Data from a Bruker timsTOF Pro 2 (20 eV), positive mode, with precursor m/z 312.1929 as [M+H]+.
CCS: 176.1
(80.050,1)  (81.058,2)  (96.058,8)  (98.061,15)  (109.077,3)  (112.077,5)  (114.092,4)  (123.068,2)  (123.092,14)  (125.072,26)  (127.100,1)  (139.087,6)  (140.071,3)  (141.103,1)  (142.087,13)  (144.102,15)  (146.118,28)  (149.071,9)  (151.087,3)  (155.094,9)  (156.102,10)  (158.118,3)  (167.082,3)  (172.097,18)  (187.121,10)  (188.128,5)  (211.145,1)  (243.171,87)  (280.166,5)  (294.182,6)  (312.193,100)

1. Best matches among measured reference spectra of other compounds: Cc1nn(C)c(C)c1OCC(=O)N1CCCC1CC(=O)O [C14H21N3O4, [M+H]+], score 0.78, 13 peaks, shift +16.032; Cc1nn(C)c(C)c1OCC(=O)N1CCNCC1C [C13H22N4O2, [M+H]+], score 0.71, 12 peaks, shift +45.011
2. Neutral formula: C15H25N3O4
3. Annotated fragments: 172.097 C8H14NO3+; 156.102 C8H14NO2+; 146.118 C7H16NO2+; 144.102 C7H14NO2+; 142.087 C7H12NO2+; 125.072 C6H9N2O+; 123.092 C7H11N2+; 98.061 C5H8NO+
4. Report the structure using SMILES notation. COCC1CC(OC)CN1C(=O)COc1c(C)nn(C)c1C
